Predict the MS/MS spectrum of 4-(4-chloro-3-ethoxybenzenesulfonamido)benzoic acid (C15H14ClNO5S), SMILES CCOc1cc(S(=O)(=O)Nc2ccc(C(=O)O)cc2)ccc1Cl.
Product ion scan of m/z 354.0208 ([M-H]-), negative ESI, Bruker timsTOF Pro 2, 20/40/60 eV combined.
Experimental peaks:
{"mz_values": [125.988,141.983,177.012,181.053,217.031,245.016,261.021,280.993,324.983,354.022],
 "intensity_values": [7,4,10,6,20,4,4,50,9,100],
 "label": ["","","","","","C12H7NO3S-","C13H9O4S-","","C13H8ClNO5S-","C15H13ClNO5S-"]}
